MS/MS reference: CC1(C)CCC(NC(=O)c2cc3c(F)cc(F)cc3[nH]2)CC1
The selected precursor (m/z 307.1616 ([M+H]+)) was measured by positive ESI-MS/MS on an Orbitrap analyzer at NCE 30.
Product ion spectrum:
79.0213;1.000
197.0526;0.699 (C9H7F2N2O+)
154.0465;0.641 (C8H6F2N+)
69.0700;0.599 (C5H9+)
111.1170;0.254 (C8H15+)
180.0261;0.220 (C9H4F2NO+)
307.1626;0.193 (C17H21F2N2O+)
63.9978;0.052
55.0543;0.034 (C4H7+)
